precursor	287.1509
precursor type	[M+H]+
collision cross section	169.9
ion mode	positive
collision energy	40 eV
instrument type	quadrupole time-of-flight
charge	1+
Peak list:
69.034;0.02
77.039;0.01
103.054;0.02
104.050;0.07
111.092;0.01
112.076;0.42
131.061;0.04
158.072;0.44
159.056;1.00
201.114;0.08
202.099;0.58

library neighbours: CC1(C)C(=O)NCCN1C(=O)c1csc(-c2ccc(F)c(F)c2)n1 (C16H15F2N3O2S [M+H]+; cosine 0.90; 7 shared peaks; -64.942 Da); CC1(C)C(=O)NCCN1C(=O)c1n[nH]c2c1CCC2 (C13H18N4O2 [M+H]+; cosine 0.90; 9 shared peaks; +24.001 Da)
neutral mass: 286.1430
formula: C15H18N4O2
fragments: 202.099 C11H12N3O+, 201.114 C11H13N4+, 159.056 C9H7N2O+, 158.072 C9H8N3+, 131.061 C8H7N2+, 112.076 C6H10NO+
smiles: Cc1ccc2[nH]nc(C(=O)NCCNC(=O)C3CC3)c2c1
